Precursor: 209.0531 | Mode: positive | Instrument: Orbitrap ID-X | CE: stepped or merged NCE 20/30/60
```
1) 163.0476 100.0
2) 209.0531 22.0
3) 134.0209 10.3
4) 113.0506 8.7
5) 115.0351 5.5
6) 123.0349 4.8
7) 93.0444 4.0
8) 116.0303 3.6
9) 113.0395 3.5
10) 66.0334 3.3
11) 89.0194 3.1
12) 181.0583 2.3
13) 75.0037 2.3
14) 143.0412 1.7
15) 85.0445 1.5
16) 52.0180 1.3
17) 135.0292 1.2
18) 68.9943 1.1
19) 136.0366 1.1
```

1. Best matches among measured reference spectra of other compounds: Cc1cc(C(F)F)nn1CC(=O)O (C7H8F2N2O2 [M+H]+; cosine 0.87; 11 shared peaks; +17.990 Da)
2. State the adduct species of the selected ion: [M+H]+
3. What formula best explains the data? C7H7F3N2O2
4. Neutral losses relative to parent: CH2O2 (formic acid (or H2O + CO)) to 163.0476
5. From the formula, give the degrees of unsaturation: 4
6. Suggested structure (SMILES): c1c(C(F)(F)F)nn(CC(=O)O)c1C
